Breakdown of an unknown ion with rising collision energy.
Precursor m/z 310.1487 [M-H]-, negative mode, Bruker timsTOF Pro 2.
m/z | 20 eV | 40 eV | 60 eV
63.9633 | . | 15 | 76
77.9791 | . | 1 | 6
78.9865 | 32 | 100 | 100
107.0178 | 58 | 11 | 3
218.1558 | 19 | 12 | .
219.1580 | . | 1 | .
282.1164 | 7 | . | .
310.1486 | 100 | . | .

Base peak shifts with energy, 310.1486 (C16H24NO3S-) first, then 78.9865 (CH3O2S-) at the top of the ramp.
{"fragments": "218.1558 C14H20NO-, 107.0178 C3H7O2S-, 78.9865 CH3O2S-, 63.9633 O2S-", "formula": "C16H25NO3S", "smiles": "c1cc(CCCNC(=O)CS(=O)(=O)CC)ccc1C(C)C", "name": "2-(ethanesulfonyl)-N-{3-[4-(propan-2-yl)phenyl]propyl}acetamide"}
